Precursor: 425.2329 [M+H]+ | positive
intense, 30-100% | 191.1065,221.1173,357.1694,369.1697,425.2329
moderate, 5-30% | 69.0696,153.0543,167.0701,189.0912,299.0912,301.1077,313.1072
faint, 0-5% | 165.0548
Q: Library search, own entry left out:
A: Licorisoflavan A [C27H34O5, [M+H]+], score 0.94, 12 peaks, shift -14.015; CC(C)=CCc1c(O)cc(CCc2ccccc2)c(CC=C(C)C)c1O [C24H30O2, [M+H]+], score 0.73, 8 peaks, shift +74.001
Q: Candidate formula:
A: C26H32O5
Q: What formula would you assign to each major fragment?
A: 369.1697 C22H25O5+; 221.1173 C13H17O3+; 191.1065 C12H15O2+
Q: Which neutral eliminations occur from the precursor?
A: C4H8 (butene) to 369.1697
Q: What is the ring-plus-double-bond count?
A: 11
Q: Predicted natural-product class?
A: Shikimates and Phenylpropanoids; Isoflavonoids
Q: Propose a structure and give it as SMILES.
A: COc1c(CC=C(C)C)c(O)cc2c1CC(c1ccc(O)c(CC=C(C)C)c1O)CO2
Q: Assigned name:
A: Licoricidin
Q: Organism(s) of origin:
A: Glycyrrhiza uralensis, Glycyrrhiza glabra, Glycyrrhiza aspera
Q: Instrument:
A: Orbitrap ID-X
Q: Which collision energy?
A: 15% (normalized)
